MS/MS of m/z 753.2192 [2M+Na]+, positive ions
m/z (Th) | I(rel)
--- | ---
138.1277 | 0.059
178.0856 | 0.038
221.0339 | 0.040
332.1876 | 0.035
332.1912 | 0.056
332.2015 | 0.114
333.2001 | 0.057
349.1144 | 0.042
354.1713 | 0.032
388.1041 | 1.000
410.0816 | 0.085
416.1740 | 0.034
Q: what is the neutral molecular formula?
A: C15H19N5O4S
Q: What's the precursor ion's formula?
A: C30H38N10NaO8S2+
Q: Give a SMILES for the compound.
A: Cc1nc(-c2nnc[nH]2)sc1C(=O)N(CCC(=O)O)CC1CCCO1
Q: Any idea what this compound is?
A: 3-{1-[4-methyl-2-(4H-1,2,4-triazol-3-yl)-1,3-thiazol-5-yl]-N-[(oxolan-2-yl)methyl]formamido}propanoic acid
Q: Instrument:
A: Bruker timsTOF Pro 2
Q: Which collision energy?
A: 40 eV
